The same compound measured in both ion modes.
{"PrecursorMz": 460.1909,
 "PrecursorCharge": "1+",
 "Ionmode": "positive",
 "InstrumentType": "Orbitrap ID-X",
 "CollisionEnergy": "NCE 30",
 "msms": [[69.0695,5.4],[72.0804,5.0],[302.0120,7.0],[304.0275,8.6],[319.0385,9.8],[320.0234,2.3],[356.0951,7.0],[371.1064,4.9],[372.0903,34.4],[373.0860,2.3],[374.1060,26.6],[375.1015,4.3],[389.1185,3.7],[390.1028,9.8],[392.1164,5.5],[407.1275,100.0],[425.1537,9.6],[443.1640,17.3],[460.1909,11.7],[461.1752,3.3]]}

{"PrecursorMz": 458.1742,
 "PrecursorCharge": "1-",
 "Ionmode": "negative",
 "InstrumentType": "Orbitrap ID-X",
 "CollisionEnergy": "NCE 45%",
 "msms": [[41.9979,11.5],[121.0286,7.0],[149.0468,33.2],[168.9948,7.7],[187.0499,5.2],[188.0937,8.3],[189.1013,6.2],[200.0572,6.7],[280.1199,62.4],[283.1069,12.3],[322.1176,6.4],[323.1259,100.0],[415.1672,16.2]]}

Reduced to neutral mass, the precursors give 459.1836 from 460.1909 as [M+H]+; 459.1815 from 458.1742 as [M-H]-.
{"formula": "C23H29N3O5S", "fragments": "from the [M-H]- precursor, 415.1672 C22H27N2O4S-, 121.0286 C7H5O2-, 41.9979 CNO-", "smiles": "CC(C)CCOc1ccc(S(=O)(=O)Nc2ccc(C(=O)N3CCCC3)cc2)cc1C(N)=O", "name": "2-(isopentyloxy)-5-{[4-(1-pyrrolidinylcarbonyl)anilino]sulfonyl}benzamide"}
